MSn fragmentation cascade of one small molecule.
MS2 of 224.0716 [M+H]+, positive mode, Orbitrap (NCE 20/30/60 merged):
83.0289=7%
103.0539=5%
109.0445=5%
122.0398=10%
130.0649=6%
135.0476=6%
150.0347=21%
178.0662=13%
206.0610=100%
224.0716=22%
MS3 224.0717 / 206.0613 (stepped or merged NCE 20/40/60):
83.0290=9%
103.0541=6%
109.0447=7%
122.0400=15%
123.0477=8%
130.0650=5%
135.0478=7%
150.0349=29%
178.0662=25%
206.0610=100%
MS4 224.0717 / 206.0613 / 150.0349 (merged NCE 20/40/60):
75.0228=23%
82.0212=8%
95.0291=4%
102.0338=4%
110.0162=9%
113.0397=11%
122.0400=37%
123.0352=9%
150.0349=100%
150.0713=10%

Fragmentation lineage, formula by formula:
C11H11FNO3+, minus H2O gives C11H9FNO2+, minus C3H4O gives C8H5FNO+
- Empirical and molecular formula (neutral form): C11H10FNO3
- Proposed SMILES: O=C(O)c1cc(N2CCCC2=O)ccc1F
- Compound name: 2-fluoro-5-(2-oxopyrrolidin-1-yl)benzoic acid
